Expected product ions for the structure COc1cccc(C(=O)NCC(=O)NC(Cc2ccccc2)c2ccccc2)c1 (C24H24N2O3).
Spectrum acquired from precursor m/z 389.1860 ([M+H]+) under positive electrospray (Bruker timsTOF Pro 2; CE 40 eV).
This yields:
103.054	209
121.065	86
135.045	415
165.070	285
166.078	999
179.085	183
181.102	917
CCS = 206.8
